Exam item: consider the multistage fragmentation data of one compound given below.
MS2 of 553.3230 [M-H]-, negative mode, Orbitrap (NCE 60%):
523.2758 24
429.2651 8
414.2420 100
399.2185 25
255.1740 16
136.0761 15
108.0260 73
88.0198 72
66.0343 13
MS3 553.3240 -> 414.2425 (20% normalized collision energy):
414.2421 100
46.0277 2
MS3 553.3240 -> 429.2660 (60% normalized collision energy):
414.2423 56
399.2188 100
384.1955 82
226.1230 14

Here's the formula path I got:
C33H43F2N2O3- -(C5H11F2NO)-> C28H32NO2-
C33H43F2N2O3- -(C4H8F2NO)-> C29H35NO2-
Q: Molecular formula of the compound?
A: C33H44F2N2O3
Q: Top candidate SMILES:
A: C1C2C3C(=O)C=C4C5(C)C=C(C#N)C(=O)C(C)(C)C5CCC4(C)C3(C)CCC2(NC(=O)C(C)(F)F)CCC1(C)C
Q: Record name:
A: Omaveloxolone
